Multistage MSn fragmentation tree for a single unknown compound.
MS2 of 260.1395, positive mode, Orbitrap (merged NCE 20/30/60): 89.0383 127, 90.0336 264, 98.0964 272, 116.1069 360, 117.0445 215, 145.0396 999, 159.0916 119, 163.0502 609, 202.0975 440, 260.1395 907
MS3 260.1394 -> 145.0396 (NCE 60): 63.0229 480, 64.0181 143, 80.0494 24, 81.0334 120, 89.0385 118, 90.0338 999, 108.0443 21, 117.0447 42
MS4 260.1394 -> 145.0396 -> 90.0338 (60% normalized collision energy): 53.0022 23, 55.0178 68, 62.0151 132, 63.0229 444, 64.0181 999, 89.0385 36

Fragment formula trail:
C14H18N3O2+ -(C6H13NO)-> C8H5N2O+ -(C2HNO)-> C6H4N+
How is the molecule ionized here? [M+H]+
From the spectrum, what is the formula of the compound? C14H17N3O2
Which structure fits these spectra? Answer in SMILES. CC1CN(C(=O)c2n[nH]c3ccccc23)CCCO1
